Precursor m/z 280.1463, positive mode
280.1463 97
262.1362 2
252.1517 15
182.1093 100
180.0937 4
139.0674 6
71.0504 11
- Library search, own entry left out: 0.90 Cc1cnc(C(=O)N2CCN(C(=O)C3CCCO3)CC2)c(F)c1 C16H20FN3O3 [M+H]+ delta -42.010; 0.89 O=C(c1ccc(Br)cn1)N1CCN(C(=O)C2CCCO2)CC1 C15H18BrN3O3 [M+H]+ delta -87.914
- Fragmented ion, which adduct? [M+H]+
- Proposed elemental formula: C14H18FN3O2
- Degree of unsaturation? 7
- Best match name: 1-(6-fluoropyridin-2-yl)-4-(oxolane-2-carbonyl)piperazine
- Which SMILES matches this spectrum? O=C(C1CCCO1)N1CCN(c2cccc(F)n2)CC1
- Which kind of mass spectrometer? Bruker timsTOF Pro 2
- Which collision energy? 20 eV
- CCS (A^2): 162.6
